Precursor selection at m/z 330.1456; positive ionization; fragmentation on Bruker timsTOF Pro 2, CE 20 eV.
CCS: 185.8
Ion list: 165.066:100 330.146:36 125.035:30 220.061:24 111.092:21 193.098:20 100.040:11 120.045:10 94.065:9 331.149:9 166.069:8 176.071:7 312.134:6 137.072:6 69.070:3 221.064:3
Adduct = [M+H]+
Formula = C17H19N3O4
Groups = carboxylic acid, amide, benzene ring
Smiles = O=C(CCc1nc(C2CCCC2)no1)Nc1ccc(C(=O)O)cc1
